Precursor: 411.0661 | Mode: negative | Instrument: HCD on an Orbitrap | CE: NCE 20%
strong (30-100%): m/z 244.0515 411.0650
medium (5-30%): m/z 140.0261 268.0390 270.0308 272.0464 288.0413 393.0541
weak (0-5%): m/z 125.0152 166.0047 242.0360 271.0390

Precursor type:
[M-H]-
Neutral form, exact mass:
412.0745
Formula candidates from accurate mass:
C26H14F2OS (+0.1 ppm), C11H25ClN2O8S2 (-1.7 ppm), C10H20ClF2N4O7P (+1.8 ppm), C22H18Cl2N2O2 (-2.8 ppm), C12H20F3O10P (-3.0 ppm); 130 CHNOPSFCl formulas within 5 ppm
What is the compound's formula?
C22H18Cl2N2O2
Which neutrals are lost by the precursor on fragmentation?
H2O (water) to 393.0541
Structure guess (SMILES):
O=C(NCc1ccc(Cl)cc1)c1ccccc1C(=O)NCc1ccc(Cl)cc1
Name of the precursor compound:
N~1~,N~2~-bis(4-chlorobenzyl)phthalamide
